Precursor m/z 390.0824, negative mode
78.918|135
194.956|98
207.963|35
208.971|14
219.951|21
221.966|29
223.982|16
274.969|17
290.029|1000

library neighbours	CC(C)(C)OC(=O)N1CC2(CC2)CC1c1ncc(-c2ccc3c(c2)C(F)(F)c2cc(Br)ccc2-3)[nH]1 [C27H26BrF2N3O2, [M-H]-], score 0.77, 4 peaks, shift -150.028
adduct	[M-H]-
neutral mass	391.0895
formula	C18H22BrN3O2
fragments	290.029 C13H13BrN3-, 207.963 C8H5BrN2-, 194.956 C7H4BrN2-, 78.918 Br-
diagnostic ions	78.918 = bromide
smiles	c12cc(Br)ccc1nc(C1C3CCC(C3)N1C(=O)OC(C)(C)C)[nH]2
instrument	Orbitrap ID-X
collision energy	NCE 60%
